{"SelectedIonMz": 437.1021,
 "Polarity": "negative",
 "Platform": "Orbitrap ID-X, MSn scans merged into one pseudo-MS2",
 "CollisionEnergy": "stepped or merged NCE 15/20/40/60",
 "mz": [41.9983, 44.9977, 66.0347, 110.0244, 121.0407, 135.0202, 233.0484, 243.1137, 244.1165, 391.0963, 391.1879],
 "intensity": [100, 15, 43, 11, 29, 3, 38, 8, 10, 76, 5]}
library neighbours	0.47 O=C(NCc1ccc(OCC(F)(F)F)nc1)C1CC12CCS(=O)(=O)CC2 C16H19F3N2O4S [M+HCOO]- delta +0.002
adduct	[M+HCOO]-
neutral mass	392.1040
candidate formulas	C21H17ClN4O2 (-0.3 ppm), C21H16F4O3 (+0.9 ppm), C18H23ClF2O3S (+3.7 ppm), C14H27F2O4PS2 (-4.5 ppm), C11H18ClFN10OS (-4.9 ppm); 92 CHNOPSFCl formulas within 5 ppm
formula	C21H17ClN4O2
diagnostic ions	41.9983 = cyanate
rdbe	15
smiles	O=C(NCc1cccc(Cl)c1)c1cccn1Cc1nc(-c2ccccc2)no1
